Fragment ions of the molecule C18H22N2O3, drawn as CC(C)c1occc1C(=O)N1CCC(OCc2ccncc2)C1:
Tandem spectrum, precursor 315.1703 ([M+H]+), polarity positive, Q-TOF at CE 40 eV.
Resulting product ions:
TALL (> 30 %) at m/z 137.060 [C8H9O2+].
MEDIUM (5–30 %) at m/z 79.054 [C6H7+] / 81.070 [C6H9+].
SHORT (≤ 5 %) at m/z 91.054 [C7H7+] / 92.050 [C6H6N+] / 109.052 [C6H7NO+] / 109.065 [C7H9O+] / 110.060 [C6H8NO+].
Ion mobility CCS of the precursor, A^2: 173.7
